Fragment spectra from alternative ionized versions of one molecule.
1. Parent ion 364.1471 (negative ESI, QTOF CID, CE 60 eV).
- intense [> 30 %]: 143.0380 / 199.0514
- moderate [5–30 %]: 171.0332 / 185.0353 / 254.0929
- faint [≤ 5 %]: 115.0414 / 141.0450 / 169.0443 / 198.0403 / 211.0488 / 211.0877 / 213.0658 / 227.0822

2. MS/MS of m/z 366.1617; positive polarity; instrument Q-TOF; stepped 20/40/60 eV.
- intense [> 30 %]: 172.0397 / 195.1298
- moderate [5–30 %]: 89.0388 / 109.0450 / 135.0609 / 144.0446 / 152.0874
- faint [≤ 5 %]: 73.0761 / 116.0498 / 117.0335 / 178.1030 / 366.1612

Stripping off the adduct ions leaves 365.1544 from 364.1471 as [M-H]-; 365.1544 from 366.1617 as [M+H]+.
{"formula": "C21H20FN3O2", "fragments": "from the [M-H]- precursor, 254.0929 C14H12N3O2-; 199.0514 C11H7N2O2-; 185.0353 C10H5N2O2-; 171.0332 C10H5NO2-; 143.0380 C9H5NO-", "smiles": "O=C(c1c[nH]c(=O)c2ccccc12)N1CCNC(Cc2ccc(F)cc2)C1"}
